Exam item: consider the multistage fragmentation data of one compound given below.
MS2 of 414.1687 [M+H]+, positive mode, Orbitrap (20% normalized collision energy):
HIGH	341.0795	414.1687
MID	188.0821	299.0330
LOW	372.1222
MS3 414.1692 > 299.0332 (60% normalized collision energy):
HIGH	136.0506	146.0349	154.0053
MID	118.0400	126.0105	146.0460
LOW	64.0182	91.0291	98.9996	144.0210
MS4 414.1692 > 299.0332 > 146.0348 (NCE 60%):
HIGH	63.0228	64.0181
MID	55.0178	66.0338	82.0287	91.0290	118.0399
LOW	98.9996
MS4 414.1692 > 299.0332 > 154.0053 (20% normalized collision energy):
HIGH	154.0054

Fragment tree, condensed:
C21H25ClN5O2+ -(C7H17N)-> C14H8ClN4O2+ -(C7H4ClNO)-> C7H4N3O+
C21H25ClN5O2+ -(C7H17N)-> C14H8ClN4O2+ -(C7H3N3O)-> C7H5ClNO+
FORMULA	C21H24ClN5O2
SMILES	CC(C)CNC(=O)c1ccc(NC(=O)c2cnc3c(cnn3C(C)C)c2)cc1Cl
